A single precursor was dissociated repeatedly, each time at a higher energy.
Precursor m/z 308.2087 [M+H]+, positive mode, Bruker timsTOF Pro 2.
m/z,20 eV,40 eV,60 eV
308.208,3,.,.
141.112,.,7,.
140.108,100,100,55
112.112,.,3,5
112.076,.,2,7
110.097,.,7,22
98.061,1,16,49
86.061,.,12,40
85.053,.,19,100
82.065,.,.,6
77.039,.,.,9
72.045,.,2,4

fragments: 140.108 C8H14NO+; 110.097 C7H12N+; 98.061 C5H8NO+; 86.061 C4H8NO+
formula: C15H25N5O2
smiles: C1CC(Cn2nnnc2CN2CCOCC2C2CC2)CCO1
name: 3-cyclopropyl-4-({1-[(oxan-4-yl)methyl]-1H-1,2,3,4-tetrazol-5-yl}methyl)morpholine
